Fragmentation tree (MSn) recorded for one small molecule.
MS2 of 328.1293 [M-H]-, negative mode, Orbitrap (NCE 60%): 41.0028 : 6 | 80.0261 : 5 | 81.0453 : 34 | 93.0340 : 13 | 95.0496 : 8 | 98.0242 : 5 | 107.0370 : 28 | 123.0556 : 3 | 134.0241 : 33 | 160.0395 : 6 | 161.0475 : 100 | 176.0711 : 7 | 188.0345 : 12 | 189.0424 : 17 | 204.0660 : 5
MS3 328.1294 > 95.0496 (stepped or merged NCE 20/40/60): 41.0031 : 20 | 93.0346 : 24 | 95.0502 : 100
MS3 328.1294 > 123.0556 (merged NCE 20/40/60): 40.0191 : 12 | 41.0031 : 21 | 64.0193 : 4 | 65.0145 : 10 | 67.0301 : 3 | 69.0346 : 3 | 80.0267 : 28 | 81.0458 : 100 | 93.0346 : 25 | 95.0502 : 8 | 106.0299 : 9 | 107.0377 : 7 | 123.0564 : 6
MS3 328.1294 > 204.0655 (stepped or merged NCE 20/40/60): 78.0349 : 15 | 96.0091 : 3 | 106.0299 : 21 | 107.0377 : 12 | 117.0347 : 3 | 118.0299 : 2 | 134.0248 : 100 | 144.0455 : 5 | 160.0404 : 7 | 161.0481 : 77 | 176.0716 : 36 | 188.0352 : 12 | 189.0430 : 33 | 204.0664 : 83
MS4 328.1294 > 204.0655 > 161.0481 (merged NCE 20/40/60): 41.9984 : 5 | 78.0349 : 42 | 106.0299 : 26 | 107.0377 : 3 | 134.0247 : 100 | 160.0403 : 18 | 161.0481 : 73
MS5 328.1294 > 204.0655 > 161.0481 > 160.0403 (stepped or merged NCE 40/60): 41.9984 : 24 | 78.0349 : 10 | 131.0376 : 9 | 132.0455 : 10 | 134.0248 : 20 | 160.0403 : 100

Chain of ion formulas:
C17H18N3O4- -(C11H11N3O3)-> C6H7O-
C17H18N3O4- -(C11H11NO3)-> C6H7N2O-
C17H18N3O4- -(C6H8N2O)-> C11H10NO3- -(C2H3O)-> C9H7NO2- -(H)-> C9H6NO2-
Elemental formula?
C17H19N3O4
Top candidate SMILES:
COc1ccc(NC(=O)CCC(=O)NN=Cc2ccc(C)o2)cc1
